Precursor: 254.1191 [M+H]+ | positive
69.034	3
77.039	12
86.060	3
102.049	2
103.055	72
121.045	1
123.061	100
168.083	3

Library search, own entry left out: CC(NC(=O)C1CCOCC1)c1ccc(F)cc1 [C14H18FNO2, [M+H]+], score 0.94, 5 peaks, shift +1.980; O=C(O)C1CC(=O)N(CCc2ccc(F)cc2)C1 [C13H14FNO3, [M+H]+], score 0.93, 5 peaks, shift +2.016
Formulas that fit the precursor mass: C13H16FNO3 (+1.6 ppm), C10H21Cl2N3 (+2.3 ppm), C8H20ClN5S (-3.8 ppm), C16H15NO2 (+6.1 ppm), C13H19NO2S (-7.2 ppm); 16 CHNOPSFCl formulas within 10 ppm
Elemental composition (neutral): C13H16FNO3
Looking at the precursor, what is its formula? C13H17FNO3+
MS2 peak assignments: 123.061 C8H8F+, 77.039 C6H5+
Any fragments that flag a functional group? 77.039 = phenyl
Translate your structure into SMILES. CC(CC(=O)O)NC(=O)C(C)c1cccc(F)c1
Instrument: Bruker timsTOF Pro 2
Collision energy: 40 eV
CCS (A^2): 154.5
